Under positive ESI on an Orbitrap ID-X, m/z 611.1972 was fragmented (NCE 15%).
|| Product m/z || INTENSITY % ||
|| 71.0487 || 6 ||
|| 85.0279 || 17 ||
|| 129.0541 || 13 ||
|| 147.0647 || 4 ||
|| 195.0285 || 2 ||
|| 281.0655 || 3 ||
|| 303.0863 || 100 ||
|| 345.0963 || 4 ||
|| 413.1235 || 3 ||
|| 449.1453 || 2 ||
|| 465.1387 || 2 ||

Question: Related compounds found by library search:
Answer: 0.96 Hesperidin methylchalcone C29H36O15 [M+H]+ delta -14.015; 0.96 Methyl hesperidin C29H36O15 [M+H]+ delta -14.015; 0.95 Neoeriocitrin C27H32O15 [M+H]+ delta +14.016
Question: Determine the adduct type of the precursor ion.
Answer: [M+H]+
Question: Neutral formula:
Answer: C28H34O15
Question: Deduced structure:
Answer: COc1ccc(C2CC(=O)c3c(O)cc(OC4OC(CO)C(O)C(O)C4OC4OC(C)C(O)C(O)C4O)cc3O2)cc1O
Question: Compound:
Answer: Neohesperidin
Question: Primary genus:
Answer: Citrus
